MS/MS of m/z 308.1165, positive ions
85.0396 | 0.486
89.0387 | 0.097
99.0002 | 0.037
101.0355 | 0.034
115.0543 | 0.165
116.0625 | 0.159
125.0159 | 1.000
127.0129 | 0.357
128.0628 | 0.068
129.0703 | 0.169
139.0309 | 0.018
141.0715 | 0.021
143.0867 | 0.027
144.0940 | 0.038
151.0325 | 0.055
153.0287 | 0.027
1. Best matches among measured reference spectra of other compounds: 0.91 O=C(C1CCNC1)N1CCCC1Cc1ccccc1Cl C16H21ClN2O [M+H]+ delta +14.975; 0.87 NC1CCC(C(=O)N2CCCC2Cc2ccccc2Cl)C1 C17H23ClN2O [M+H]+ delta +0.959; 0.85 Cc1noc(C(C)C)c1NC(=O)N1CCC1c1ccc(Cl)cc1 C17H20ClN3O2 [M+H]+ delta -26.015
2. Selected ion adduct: [M+H]+
3. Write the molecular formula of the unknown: C15H18ClN3O2
4. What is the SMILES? c1cccc(Cl)c1CC1CCCN1C(=O)C1CNC(=O)N1
5. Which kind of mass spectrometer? Bruker timsTOF Pro 2
6. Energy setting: 60 eV
7. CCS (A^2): 166.3
